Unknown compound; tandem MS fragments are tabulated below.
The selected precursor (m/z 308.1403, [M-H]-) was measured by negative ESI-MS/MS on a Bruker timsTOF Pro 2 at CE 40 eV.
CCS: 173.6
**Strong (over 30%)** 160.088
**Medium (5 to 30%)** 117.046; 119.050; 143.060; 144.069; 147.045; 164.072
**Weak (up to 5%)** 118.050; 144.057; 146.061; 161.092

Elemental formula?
C18H19N3O2
Inferred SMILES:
c1ccc2nc(C(C)NC(=O)CCc3ccccc3O)[nH]c2c1
